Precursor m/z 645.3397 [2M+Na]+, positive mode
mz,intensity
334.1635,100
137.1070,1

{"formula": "C17H21N5O", "fragments": "334.1635 C17H21N5NaO+", "smiles": "Cc1ccn2cc(C(=O)NCCCn3nc(C)cc3C)nc2c1", "instrument": "Bruker timsTOF Pro 2", "collision_energy": "stepped 20/40/60 eV", "ccs": "265.1"}
